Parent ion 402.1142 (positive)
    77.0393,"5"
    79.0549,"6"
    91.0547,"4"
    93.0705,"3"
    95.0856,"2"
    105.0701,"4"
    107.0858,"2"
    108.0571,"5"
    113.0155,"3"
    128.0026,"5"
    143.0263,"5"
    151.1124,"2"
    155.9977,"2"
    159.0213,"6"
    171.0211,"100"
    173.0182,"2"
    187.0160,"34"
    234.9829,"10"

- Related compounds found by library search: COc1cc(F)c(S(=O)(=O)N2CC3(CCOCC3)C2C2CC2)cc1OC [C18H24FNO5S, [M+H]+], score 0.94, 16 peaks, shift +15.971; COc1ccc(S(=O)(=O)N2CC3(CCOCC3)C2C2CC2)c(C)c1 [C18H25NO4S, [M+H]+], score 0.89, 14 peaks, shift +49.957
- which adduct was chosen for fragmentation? [M+H]+
- MolecularFormula: C18H24ClNO5S
- Parent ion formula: C18H25ClNO5S+
- Peak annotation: 234.9829 C8H8ClO4S+, 171.0211 C8H8ClO2+, 159.0213 C7H8ClO2+, 143.0263 C7H8ClO+, 105.0701 C8H9+, 91.0547 C7H7+, 79.0549 C6H7+, 77.0393 C6H5+
- Which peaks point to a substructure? 77.0393 = phenyl
- Substructures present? methoxy; sulfonamide; benzene ring; aryl chloride
- Annotated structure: COc1cc(Cl)c(S(=O)(=O)N2CC3(CCOCC3)C2C2CC2)cc1OC
- Which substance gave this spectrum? 2-(2-chloro-4,5-dimethoxybenzenesulfonyl)-1-cyclopropyl-7-oxa-2-azaspiro[3.5]nonane
- Instrument: Bruker timsTOF Pro 2
- Which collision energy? 40 eV
- Collision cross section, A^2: 190.0
